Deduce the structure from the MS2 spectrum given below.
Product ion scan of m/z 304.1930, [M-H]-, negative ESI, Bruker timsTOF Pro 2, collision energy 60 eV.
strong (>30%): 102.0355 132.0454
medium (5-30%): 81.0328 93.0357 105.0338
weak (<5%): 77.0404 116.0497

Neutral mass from [M-H]-: 304.1930 + 1.0073 = 305.2003 Da.
Against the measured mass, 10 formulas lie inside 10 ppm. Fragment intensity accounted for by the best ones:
C15H28FNO4 +0.1 ppm, 38%
C18H27NO3 +3.9 ppm, 100%
C16H24FN5 -4.3 ppm, 95%
C13H25F2N5O -8.0 ppm, 38%
C11H24FN7O2 +8.9 ppm, 42%
The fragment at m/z 93.0357 argues against C16H24FN5, since only C18H27NO3 gives a fit, namely C6H5O-.
Top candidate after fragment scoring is C18H27NO3 at +3.9 ppm with RDBE 6.
My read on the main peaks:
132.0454 C8H6NO-, loss of C10H20O2
116.0497 C8H6N-, loss of C10H20O3
105.0338 C7H5O-, loss of C11H21NO2
102.0355 C7H4N-, loss of C11H22O3
93.0357 C6H5O-, loss of C12H21NO2
81.0328 C5H5O-, loss of C13H21NO2
77.0404 C6H5-, loss of C12H21NO3
Bond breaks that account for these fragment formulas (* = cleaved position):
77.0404 *c1ccccc1*
We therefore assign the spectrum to CC(C)(C)OCc1ccccc1C(=O)NCC1CCCC1O, a compound of formula C18H27NO3.
